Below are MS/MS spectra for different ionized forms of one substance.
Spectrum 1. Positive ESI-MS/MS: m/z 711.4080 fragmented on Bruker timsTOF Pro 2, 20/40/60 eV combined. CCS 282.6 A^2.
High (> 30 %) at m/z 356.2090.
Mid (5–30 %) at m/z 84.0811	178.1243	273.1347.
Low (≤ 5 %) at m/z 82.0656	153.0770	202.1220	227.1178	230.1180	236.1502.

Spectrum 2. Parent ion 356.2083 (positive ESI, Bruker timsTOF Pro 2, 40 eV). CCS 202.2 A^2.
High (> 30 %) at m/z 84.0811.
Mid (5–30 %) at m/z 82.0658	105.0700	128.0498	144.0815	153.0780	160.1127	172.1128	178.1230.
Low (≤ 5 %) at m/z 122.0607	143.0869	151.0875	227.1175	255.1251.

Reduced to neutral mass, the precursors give 355.2004 from 711.4080 as [2M+H]+; 355.2010 from 356.2083 as [M+H]+.
Formula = C19H25N5O2
Fragments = from the [2M+H]+ precursor, 356.2090 C19H26N5O2+, 273.1347 C14H17N4O2+, 236.1502 C11H18N5O+, 178.1243 C11H16NO+, 84.0811 C5H10N+
Smiles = CC1CN(C(=O)c2cn(C3CCNCC3)nn2)CC(c2ccccc2)O1
